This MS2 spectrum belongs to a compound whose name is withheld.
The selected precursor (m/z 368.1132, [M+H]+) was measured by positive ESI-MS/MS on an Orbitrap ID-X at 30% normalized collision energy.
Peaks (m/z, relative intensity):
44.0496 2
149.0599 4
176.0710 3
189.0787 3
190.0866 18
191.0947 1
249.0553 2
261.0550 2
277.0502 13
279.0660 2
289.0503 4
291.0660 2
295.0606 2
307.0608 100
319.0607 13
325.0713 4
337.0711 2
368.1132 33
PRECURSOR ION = C20H18NO6+
FORMULA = C20H17NO6
RDBE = 13
CLASS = Alkaloids and derivatives / Phthalide isoquinolines
NAME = bicuculline
SMILES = c12c(ccc3c1OCO3)C(C1c3cc4c(cc3CCN1C)OCO4)OC2=O
REPORTED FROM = Fumaria parviflora, Fumaria vaillantii, Corydalis sibirica and others
